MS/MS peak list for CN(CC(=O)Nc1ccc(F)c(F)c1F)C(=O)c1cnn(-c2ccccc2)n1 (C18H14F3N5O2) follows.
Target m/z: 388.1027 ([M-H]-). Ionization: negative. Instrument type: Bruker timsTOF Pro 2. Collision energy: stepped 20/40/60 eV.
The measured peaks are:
388.1033[100.0] (C18H13F3N5O2-)|368.0968[58.6] (C18H12F2N5O2-)|263.0514[73.3]|248.0280[20.8]|246.0482[11.6]|215.0940[15.1] (C11H11N4O-)|197.0536[21.3] (C9H7F2N2O-)|182.0298[13.2]|154.0113[61.1] (C7H2F2NO-)|144.0568[22.5] (C8H6N3-)|117.0465[24.5]|92.0507[22.9]
